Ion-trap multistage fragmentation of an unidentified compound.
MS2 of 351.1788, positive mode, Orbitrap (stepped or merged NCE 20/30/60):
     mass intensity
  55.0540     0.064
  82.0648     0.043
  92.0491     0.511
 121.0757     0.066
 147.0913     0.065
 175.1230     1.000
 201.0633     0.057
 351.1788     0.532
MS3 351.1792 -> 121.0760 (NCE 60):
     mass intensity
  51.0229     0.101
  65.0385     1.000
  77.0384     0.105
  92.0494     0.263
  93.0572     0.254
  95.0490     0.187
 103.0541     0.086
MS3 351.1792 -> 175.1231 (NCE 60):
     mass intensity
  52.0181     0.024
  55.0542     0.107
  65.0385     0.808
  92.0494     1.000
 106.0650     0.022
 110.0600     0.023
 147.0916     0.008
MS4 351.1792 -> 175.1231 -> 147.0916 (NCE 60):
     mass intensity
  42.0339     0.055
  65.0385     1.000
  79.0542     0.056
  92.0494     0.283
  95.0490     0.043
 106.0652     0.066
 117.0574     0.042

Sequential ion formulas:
C18H22F3N4+ -(C11H13F3N2)-> C7H9N2+
C18H22F3N4+ -(C7H7F3N2)-> C11H15N2+ -(C2H4)-> C9H11N2+
Precursor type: [M+H]+. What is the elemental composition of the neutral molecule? C18H21F3N4. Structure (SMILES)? CN(c1ncccc1C(F)(F)F)C1CCCN(Cc2ccncc2)C1.
